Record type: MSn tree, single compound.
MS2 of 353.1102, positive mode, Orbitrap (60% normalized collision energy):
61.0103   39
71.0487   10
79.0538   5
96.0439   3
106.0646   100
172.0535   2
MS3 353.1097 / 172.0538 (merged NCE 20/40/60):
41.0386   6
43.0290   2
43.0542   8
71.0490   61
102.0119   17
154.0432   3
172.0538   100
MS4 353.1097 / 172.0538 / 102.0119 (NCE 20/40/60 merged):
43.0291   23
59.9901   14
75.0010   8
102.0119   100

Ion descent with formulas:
C15H21N4O2S2+, minus C9H11NOS gives C6H10N3OS+, minus C4H6O gives C2H4N3S+
ADDUCT: [M+H]+
FORMULA: C15H20N4O2S2
SMILES: CSCCC(C(=O)Nc1nnc(C2CCCO2)s1)n1cccc1
